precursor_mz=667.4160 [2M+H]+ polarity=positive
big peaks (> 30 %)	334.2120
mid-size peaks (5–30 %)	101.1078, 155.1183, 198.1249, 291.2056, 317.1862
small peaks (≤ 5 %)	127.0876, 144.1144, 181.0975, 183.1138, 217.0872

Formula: C18H27N3O3
Precursor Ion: C36H55N6O6+
Fragments: 334.2120 C18H28N3O3+, 317.1862 C18H25N2O3+, 291.2056 C17H27N2O2+, 198.1249 C9H16N3O2+, 101.1078 C5H13N2+
Groups: amide, urea, benzene ring
Smiles: N1(C(N)=O)CCCN(C(=O)CCOc2cc(C)cc(C)c2C)CC1
Instrument: Bruker timsTOF Pro 2
Collision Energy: stepped 20/40/60 eV
Ccs: 242.1
